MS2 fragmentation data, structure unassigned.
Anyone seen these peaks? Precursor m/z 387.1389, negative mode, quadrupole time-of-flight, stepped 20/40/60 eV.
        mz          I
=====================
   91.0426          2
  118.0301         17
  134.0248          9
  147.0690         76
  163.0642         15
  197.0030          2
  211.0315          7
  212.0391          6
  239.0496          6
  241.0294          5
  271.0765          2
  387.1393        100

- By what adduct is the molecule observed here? [M-H]-
- Neutral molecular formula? C20H24N2O4S
- SMILES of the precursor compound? CCC(=O)Nc1ccc(S(=O)(=O)N(CCO)C2CCc3ccccc32)cc1
